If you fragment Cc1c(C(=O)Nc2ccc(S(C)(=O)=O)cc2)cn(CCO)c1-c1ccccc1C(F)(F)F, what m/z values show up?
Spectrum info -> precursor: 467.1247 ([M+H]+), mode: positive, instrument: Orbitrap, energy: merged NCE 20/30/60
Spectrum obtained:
big peaks (> 30 %): [270.1097]
mid-size peaks (5–30 %): [183.1042 / 186.0712 / 204.0619 / 210.0913 / 212.0869 / 230.0974 / 232.0567 / 232.0929 / 296.0893 / 467.1248]
small peaks (≤ 5 %): [108.0442]
